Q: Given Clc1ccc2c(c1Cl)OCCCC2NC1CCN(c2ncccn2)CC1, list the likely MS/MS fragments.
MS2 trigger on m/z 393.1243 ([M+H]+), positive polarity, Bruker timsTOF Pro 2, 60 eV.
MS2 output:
strong (>30%): 145.0654 [C10H9O+] 180.0345
medium (5-30%): 108.0559 [C5H6N3+] 115.0547 116.0622 127.0550 134.0715 [C7H8N3+] 144.0576 151.0313 [C9H8Cl+] 158.9770 [C7H5Cl2+] 162.1032 [C9H12N3+] 165.0112 [C9H6ClO+] 174.9717 [C7H5Cl2O+] 179.0267 [C10H8ClO+]
weak (<5%): 111.0004 [C6H4Cl+] 117.0702
Collision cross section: 189.4
